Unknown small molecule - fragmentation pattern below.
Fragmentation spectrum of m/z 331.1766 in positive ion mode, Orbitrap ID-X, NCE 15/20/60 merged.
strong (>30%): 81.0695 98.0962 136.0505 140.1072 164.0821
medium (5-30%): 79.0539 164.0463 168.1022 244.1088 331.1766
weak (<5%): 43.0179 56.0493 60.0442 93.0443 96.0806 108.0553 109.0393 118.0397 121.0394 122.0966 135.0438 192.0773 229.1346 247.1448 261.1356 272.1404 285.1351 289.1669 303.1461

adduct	[M+H]+
neutral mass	330.1692
fragments	164.0821 C8H10N3O+, 140.1072 C8H14NO+, 136.0505 C6H6N3O+, 98.0962 C6H12N+, 81.0695 C6H9+
formula	C17H22N4O3
smiles	CCOc1ncccc1-c1noc(C(NC(C)=O)C2CCCC2)n1
